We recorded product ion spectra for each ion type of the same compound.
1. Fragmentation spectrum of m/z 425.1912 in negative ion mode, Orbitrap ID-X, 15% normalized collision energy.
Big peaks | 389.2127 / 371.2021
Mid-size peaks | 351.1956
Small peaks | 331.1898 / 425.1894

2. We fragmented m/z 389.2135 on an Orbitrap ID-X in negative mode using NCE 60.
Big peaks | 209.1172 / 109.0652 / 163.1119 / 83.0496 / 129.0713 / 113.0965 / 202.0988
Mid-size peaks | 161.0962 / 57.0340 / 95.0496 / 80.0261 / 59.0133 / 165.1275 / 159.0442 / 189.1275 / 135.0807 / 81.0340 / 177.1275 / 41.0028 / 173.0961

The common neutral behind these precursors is 390.2218 from 425.1912 as [M+Cl]-, 390.2208 from 389.2135 as [M-H]-.
Formula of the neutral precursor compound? C20H32F2O5
Fragment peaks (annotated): from the [M+Cl]- precursor, 389.2127 C20H31F2O5-; 371.2021 C20H29F2O4-
Predicted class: Eicosanoids
2D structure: CCCCC(F)(F)C(=O)CCC1C(O)CC(=O)C1CCCCCCC(=O)O
Chemical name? Prostan-1-oic acid, 16,16-difluoro-11-hydroxy-9,15-dioxo-, (11alpha)-
